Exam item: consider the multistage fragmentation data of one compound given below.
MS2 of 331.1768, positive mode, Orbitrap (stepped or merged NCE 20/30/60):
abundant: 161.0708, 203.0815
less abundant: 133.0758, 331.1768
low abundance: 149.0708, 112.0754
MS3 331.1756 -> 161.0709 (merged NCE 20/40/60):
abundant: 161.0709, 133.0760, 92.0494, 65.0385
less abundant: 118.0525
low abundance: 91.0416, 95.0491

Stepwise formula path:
C17H23N4O3+ -(C8H14N2O2)-> C9H9N2O+
Which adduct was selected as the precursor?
[M+H]+
Composition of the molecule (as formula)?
C17H22N4O3
Inferred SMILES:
Cn1c(=O)n(CCC(=O)N2CCCC(C(N)=O)C2)c2ccccc21
